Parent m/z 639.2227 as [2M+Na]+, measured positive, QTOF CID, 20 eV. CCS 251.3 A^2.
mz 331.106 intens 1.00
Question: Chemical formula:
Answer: C18H16N2O3
Question: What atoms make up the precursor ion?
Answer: C36H32N4NaO6+
Question: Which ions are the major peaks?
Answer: 331.106 C18H16N2NaO3+
Question: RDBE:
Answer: 12
